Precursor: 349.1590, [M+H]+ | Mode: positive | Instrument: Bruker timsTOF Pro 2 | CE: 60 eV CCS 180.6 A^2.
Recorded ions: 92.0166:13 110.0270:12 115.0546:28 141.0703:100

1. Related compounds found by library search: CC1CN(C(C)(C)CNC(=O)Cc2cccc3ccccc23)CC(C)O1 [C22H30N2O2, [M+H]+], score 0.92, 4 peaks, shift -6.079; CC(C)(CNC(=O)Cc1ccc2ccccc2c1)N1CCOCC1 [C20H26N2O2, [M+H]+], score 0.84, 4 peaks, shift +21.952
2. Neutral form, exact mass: 348.1508
3. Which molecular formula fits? C18H24N2O3S
4. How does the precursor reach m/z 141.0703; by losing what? C7H16N2O3S
5. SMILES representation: CC(C)(C)S(=O)(=O)CCNC(=O)NCc1ccc2ccccc2c1
